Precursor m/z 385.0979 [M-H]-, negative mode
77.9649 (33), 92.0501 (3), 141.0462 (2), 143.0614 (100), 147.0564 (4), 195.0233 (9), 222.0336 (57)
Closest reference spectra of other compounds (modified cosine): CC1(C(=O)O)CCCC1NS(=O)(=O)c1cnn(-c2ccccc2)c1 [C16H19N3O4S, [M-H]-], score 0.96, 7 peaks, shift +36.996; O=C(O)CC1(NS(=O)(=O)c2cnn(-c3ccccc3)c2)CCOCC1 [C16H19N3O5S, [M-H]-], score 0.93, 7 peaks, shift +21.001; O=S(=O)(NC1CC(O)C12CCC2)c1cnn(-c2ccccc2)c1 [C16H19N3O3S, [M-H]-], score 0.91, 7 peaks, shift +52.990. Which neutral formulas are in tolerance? C18H18N4O4S (+0.8 ppm), C13H22O13 (-2.2 ppm), C14H26O8S2 (-4.5 ppm), C15H17ClF2N6O2 (-4.6 ppm), C17H23Cl2F3O2 (+6.4 ppm); 162 CHNOPSFCl formulas within 10 ppm. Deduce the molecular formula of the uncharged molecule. C18H18N4O4S. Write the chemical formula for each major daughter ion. 222.0336 C9H8N3O2S-; 195.0233 C8H7N2O2S-; 143.0614 C9H7N2-; 77.9649 NO2S-. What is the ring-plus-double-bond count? 12. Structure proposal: O=C(O)C(CNS(=O)(=O)c1cnn(-c2ccccc2)c1)Cc1ccccn1. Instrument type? Bruker timsTOF Pro 2. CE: 40 eV. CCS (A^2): 187.5.
